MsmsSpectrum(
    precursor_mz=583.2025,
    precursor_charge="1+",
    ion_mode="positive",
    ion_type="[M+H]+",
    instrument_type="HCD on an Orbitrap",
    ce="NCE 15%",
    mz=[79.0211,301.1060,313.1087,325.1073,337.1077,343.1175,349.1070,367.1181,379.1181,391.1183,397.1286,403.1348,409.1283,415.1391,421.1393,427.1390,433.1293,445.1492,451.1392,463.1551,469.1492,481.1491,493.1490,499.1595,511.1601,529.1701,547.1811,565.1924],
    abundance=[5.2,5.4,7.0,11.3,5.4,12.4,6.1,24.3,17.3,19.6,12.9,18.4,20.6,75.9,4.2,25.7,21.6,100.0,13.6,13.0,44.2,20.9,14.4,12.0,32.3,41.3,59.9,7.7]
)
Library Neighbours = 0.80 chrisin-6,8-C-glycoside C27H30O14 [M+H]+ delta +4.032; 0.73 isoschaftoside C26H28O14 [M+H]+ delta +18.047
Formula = C27H34O14
Fragments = 547.1811 C27H31O12+; 529.1701 C27H29O11+; 511.1601 C27H27O10+; 469.1492 C25H25O9+; 445.1492 C23H25O9+; 427.1390 C23H23O8+; 415.1391 C22H23O8+; 367.1181 C21H19O6+
Neutral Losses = H4O2 (two waters) to 547.1811
Smiles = c1cccc(CCC(=O)c2c(O)c(C3OC(CO)C(O)C(O)C3O)c(O)c(C3OC(CO)C(O)C(O)C3O)c2O)c1
